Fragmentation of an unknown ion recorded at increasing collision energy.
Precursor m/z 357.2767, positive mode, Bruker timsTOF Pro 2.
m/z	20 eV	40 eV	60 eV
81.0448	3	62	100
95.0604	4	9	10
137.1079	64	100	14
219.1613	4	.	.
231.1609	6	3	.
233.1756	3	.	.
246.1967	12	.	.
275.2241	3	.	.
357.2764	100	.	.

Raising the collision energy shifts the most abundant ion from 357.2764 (C20H33N6+) to 81.0448 (C4H5N2+).
Which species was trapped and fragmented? [M+H]+. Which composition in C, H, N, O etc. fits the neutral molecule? C20H32N6. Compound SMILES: CC(C)Cn1cc(CN(Cc2nccn2C)C2CC23CCNCC3)cn1.
